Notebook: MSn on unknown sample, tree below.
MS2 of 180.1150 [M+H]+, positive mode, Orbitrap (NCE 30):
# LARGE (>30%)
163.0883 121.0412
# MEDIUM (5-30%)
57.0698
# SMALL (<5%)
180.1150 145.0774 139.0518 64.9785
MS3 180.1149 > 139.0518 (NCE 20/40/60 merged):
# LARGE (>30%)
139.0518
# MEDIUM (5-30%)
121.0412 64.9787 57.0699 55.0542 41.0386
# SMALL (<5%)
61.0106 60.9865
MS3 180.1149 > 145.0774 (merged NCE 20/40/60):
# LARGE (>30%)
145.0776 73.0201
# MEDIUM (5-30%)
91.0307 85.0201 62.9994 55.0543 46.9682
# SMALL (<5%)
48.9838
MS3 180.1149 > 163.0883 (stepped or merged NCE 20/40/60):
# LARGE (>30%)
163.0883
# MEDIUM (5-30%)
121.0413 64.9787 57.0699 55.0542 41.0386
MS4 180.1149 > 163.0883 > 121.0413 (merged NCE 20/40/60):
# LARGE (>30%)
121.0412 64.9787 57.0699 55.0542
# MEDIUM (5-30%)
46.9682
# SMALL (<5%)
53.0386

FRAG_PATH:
C7H19NO2P+ -(H5NO)-> C7H14OP+
C7H19NO2P+ -(H3N)-> C7H16O2P+ -(C3H6)-> C4H10O2P+
Question: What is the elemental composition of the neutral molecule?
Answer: C7H18NO2P
Question: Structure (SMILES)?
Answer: CCCCP(=O)(O)CCCN
